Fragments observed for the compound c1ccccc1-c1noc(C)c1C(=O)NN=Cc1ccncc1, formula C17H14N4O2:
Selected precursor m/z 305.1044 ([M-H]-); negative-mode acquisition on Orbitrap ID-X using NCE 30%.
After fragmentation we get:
strong (>30%): 200.0580 [C11H8N2O2-] 305.1032 [C17H13N4O2-] 158.0601 [C10H8NO-] 201.0658 [C11H9N2O2-]
medium (5-30%): 83.0132 120.0561 [C6H6N3-] 41.9980 [CNO-] 199.0501 [C11H7N2O2-] 67.0183 [C4H3O-] 235.0865 234.0792 92.0498
weak (<5%): 183.0556 [C11H7N2O-] 159.0557 [C9H7N2O-]
